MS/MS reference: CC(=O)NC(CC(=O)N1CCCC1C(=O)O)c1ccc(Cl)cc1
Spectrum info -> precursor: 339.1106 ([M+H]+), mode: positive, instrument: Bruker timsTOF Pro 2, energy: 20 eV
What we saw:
(70.0651 0.09)[C4H8N+] (114.0551 0.33)[C5H8NO2+] (116.0709 1.00)[C5H10NO2+] (139.0313 0.03)[C8H8Cl+] (140.0262 0.06)[C7H7ClN+]
(142.0506 0.08)[C6H8NO3+] (158.0818 0.03)[C7H12NO3+] (165.0111 0.43)[C9H6ClO+] (182.0374 0.41)[C9H9ClNO+] (224.0481 0.43)[C11H11ClNO2+]
(234.0686 0.04)[C13H13ClNO+] (238.0624 0.04)[C12H13ClNO2+] (262.0623 0.03)[C14H13ClNO2+] (280.0739 0.22)[C14H15ClNO3+] (339.1115 0.10)[C16H20ClN2O4+]
